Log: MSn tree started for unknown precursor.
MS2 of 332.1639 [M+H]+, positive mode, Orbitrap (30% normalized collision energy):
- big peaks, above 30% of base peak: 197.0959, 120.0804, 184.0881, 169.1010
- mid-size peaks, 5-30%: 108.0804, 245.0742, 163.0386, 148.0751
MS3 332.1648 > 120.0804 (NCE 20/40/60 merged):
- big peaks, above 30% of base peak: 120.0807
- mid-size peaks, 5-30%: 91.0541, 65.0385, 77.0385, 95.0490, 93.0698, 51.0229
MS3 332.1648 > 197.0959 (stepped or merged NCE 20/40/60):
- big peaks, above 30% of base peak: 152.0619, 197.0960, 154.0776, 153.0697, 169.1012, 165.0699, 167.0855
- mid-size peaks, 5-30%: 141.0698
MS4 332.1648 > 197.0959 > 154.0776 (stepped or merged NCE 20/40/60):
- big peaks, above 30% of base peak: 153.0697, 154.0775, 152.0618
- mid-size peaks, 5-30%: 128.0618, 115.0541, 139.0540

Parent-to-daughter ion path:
C22H22NO2+ -(C14H12O2)-> C8H10N+
C22H22NO2+ -(C8H9NO)-> C14H13O+ -(C2H3O)-> C12H10+
{"formula": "C22H21NO2", "smiles": "Cc1ccc(-c2ccc(OCC(=O)Nc3cccc(C)c3)cc2)cc1"}
